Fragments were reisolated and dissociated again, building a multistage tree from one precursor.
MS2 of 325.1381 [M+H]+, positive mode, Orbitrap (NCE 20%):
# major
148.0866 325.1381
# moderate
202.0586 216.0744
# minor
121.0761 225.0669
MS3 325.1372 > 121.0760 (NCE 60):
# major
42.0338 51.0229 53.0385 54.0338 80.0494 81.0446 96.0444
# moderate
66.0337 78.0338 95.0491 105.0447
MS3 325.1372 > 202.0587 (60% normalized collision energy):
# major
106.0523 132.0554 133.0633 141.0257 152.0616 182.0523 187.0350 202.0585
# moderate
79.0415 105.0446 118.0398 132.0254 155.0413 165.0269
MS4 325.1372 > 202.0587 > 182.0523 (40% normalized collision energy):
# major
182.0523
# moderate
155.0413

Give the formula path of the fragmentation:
C14H16F3N6+ -(C7H7F3N4)-> C7H9N2+
C14H16F3N6+ -(C6H9N3)-> C8H7F3N3+ -(FH)-> C8H6F2N3+
1. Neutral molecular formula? C14H15F3N6
2. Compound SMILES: Cc1ccc(N2CC(N(C)c3nccc(C(F)(F)F)n3)C2)nn1
3. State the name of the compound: N-methyl-N-[1-(6-methylpyridazin-3-yl)azetidin-3-yl]-4-(trifluoromethyl)pyrimidin-2-amine
